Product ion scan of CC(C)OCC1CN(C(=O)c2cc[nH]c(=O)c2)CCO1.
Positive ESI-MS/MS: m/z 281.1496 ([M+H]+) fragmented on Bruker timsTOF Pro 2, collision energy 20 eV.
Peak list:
below 5% at m/z 100.076 / 165.067 / 177.066.
5-30% at m/z 122.024 / 166.051 / 221.092 / 281.150.
above 30% of base peak at m/z 239.103.
